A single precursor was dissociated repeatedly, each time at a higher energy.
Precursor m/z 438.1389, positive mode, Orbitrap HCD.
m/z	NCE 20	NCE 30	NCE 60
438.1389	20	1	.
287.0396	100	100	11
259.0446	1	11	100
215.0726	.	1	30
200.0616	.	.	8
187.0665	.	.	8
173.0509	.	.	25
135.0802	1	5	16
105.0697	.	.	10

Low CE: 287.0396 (C13H8FN4OS+) most intense. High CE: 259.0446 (C12H8FN4S+) most intense.
Question: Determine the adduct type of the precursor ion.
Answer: [M+H]+
Question: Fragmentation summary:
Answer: 287.0396 C13H8FN4OS+; 259.0446 C12H8FN4S+; 215.0726 C11H8FN4+; 135.0802 C9H11O+; 105.0697 C8H9+
Question: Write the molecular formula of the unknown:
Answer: C22H20FN5O2S
Question: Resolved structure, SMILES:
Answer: c1cc(-c2ccc3nnc(SCC(=O)NCCc4ccccc4OC)n3n2)ccc1F
